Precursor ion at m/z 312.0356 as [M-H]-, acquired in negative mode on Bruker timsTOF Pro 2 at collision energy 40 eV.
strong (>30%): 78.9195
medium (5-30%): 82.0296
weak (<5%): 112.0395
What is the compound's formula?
C12H16BrN3O2
What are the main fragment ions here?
82.0296 C4H4NO-; 78.9195 Br-
Hallmark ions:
78.9195 = bromide
Calc. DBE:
6
Structural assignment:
C=CC(CO)NC(=O)c1nc(C(C)C)ncc1Br
